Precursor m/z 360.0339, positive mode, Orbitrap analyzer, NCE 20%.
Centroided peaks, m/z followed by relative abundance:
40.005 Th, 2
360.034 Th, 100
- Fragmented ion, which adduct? [M+H]+
- Mass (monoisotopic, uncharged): 359.0269
- Provide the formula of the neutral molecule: C16H14BrN3O2
- Annotated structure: COc1cc2ncnc(Nc3cccc(Br)c3)c2cc1OC
